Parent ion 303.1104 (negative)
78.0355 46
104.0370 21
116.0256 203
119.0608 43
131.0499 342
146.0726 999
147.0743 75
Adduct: [M-H]-
Neutral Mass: 304.1172
Candidate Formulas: C14H16N4O4 (+1.7 ppm), C12H13FN8O (-6.4 ppm), C14H16F4N2O (-7.2 ppm); 41 CHNOPSFCl formulas within 10 ppm
Formula: C14H16N4O4
Fragments: 146.0726 C8H8N3-
Smiles: Cc1cc(C(=O)N2CCOCC2C(=O)O)c2cnn(C)c2n1
Name: 4-{1,6-dimethyl-1H-pyrazolo[3,4-b]pyridine-4-carbonyl}morpholine-3-carboxylic acid
Instrument: Bruker timsTOF Pro 2
Collision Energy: 60 eV
Ccs: 173.5
